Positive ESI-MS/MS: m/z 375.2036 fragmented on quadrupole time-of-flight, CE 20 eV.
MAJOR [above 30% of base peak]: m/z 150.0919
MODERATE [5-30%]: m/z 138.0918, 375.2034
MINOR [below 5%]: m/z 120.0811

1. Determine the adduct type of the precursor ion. [M+H]+
2. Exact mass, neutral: 374.1954
3. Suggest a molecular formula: C19H26N4O4
4. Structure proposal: C1CCCCC12NC(=O)N(CC(=O)NCc1c(C)cc(C)nc1OC)C2=O
